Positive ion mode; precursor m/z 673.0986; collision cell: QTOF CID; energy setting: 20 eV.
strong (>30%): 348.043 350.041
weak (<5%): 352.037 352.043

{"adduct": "[2M+Na]+", "formula": "C15H16ClNO3S", "fragments": "348.043 C15H16ClNNaO3S+"}
